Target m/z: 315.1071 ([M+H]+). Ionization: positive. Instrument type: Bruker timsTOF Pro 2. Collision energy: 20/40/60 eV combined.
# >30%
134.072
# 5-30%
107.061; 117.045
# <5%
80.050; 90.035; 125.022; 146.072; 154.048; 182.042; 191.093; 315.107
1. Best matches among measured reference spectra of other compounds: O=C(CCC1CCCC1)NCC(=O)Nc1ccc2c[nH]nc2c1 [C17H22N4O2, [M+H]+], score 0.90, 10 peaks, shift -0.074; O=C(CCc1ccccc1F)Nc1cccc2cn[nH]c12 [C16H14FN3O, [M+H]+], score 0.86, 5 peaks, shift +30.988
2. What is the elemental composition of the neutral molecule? C13H13F3N4O2
3. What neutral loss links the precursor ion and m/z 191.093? C4H3F3O
4. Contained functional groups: amide, benzene ring, pyrazole, trifluoromethyl
5. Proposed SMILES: O=C(CCC(F)(F)F)NCC(=O)Nc1ccc2c[nH]nc2c1
